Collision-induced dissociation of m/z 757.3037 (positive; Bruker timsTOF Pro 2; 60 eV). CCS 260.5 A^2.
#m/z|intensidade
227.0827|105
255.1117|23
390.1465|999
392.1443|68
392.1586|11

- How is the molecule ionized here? [2M+Na]+
- Deduce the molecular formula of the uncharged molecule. C17H25N3O4S
- Structure, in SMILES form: COc1ccc(CNC(=O)N2CCC(S(=O)(=O)N3CCCC3)C2)cc1
